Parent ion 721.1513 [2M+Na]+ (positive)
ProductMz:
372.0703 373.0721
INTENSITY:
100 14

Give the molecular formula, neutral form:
C15H13F2N5OS
MS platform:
Bruker timsTOF Pro 2
CE:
20/40/60 eV combined
Collision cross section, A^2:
262.1
